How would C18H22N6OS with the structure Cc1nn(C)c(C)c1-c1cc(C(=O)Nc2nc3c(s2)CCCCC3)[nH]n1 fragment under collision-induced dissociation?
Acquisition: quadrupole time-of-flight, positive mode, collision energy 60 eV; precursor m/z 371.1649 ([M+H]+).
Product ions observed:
77.0390 | 15
79.0548 | 8
91.0544 | 10
93.0701 | 7
106.0652 | 10
118.0653 | 5
131.0607 | 19
132.0680 | 23
134.0716 | 6
147.0921 | 29
148.0873 | 100
169.0799 | 35 "C8H13N2S+"
175.0931 | 9
203.0933 | 45 "C10H11N4O+"
